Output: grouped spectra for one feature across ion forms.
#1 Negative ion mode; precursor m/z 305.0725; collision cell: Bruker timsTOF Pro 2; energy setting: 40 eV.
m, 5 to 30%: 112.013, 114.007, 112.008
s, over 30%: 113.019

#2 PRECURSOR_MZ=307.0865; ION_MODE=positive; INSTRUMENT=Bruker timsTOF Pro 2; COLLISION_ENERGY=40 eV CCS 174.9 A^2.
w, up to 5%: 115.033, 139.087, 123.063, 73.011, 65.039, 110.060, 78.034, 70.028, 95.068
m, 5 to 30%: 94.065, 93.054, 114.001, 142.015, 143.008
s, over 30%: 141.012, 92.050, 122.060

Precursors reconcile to 306.0798 from 305.0725 as [M-H]-; 306.0792 from 307.0865 as [M+H]+.
{"formula": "C13H14N4O3S", "fragments": "from the [M+H]+ precursor, 141.012 C5H5N2OS+; 122.060 C7H8NO+; 115.033 C4H7N2S+; 94.065 C6H8N+; 92.050 C6H6N+", "smiles": "COc1ncccc1CNC(=O)C(=O)Nc1nc(C)cs1"}
